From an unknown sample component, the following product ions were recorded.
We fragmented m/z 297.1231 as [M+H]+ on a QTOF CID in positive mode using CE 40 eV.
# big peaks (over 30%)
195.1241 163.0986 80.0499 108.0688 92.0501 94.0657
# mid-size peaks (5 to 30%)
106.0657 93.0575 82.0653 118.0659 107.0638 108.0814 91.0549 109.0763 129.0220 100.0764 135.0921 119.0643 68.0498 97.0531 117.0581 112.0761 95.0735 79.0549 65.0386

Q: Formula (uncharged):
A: C12H17ClN6O
Q: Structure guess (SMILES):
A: COC1CN(CCn2cc(Cl)cn2)CC1c1c[nH]nn1
